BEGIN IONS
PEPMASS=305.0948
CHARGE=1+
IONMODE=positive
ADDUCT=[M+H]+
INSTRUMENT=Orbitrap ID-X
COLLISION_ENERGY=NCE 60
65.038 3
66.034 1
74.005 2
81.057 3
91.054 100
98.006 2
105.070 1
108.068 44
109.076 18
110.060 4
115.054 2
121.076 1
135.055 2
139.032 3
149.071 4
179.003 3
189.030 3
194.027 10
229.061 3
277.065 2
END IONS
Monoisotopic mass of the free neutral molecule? 304.0882. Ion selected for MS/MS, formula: C15H17N2O3S+. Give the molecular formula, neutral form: C15H16N2O3S. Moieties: amide, sulfone, benzene ring, pyridine. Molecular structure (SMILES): c1cccc(CS(=O)(=O)CC(=O)Nc2cc(C)ccn2)c1. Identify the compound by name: N-(4-Methyl-pyridin-2-yl)-2-phenylmethanesulfonyl-acetamide.
